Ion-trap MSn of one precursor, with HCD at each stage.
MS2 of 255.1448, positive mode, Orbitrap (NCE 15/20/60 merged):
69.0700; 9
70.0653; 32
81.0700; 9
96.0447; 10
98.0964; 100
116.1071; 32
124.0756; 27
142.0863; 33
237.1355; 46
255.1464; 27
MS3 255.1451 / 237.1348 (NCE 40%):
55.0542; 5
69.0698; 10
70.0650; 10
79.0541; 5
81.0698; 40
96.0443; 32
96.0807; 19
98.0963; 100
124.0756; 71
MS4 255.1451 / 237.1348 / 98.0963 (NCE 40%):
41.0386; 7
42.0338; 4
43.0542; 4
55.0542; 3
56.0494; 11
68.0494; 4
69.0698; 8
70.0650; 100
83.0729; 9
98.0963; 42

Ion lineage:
C11H19N4O3+, minus H2O gives C11H17N4O2+, minus C5H5N3O2 gives C6H12N+
1. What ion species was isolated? [M+H]+
2. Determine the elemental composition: C11H18N4O3
3. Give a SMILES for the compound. C1N(C(=O)NCc2noc(C)n2)CCCC1(C)O
